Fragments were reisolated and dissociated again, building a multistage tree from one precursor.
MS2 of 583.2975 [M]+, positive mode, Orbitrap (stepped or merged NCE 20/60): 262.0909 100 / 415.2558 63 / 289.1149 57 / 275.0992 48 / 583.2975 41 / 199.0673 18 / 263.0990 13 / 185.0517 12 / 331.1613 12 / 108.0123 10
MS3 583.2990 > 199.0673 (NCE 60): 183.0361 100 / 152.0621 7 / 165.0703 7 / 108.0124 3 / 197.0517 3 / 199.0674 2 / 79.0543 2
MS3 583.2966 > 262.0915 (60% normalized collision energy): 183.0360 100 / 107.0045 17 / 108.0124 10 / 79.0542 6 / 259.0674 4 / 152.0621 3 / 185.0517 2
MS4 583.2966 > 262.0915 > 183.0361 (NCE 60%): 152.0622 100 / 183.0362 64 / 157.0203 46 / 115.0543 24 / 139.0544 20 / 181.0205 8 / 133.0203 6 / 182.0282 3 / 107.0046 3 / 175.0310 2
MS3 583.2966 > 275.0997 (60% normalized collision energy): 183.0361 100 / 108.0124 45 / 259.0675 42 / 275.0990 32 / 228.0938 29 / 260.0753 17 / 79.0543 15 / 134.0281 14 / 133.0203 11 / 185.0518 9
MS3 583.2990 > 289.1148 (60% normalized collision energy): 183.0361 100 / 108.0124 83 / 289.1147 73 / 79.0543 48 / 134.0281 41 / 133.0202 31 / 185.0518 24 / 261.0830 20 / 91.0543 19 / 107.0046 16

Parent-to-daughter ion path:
C37H44O4P+ -(C24H32O4)-> C13H12P+
C37H44O4P+ -(C19H29O4)-> C18H15P+ -(C6H7)-> C12H8P+
C37H44O4P+ -(C18H28O4)-> C19H16P+
C37H44O4P+ -(C17H26O4)-> C20H18P+
Neutral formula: C37H44O4P+. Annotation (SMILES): COc1cc(C(=O)OCCCCCCCCCCC[P+](c2ccccc2)(c2ccccc2)c2ccccc2)ccc1O.
